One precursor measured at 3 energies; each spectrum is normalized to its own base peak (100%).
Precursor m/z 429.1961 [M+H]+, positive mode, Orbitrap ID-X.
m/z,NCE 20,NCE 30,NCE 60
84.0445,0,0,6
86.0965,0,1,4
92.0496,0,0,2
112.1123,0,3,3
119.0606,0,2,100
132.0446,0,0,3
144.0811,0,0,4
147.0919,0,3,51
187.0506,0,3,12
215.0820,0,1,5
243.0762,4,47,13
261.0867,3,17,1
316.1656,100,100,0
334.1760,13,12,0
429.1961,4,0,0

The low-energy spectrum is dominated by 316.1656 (C17H22N3O3+), the high-energy spectrum by 119.0606 (C7H7N2+).
fragments	316.1656 C17H22N3O3+, 243.0762 C13H11N2O3+, 187.0506 C10H7N2O2+, 147.0919 C9H11N2+, 119.0606 C7H7N2+
formula	C22H28N4O3S
smiles	CCN(CC)CCCN1C(=O)C(O)=C(C(=O)c2sc(C)nc2C)C1c1ccncc1
